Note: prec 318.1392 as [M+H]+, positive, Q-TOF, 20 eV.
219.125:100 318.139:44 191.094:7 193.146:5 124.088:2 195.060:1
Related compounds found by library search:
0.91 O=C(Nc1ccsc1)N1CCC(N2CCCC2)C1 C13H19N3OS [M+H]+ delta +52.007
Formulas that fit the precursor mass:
C15H19N5OS (+2.8 ppm), C13H21FN3O3P (+4.6 ppm), C11H25ClFN3O2S (-6.6 ppm), C10H19F4N5S (+6.9 ppm), C12H23N5OS2 (-7.8 ppm); 39 CHNOPSFCl formulas within 10 ppm
Which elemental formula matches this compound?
C15H19N5OS
Fragment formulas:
219.125 C11H15N4O+; 193.146 C10H17N4+; 191.094 C9H11N4O+
Assigned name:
3-{methyl[(pyrimidin-2-yl)methyl]amino}-N-(thiophen-3-yl)pyrrolidine-1-carboxamide
Canonical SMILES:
CN(Cc1ncccn1)C1CCN(C(=O)Nc2ccsc2)C1
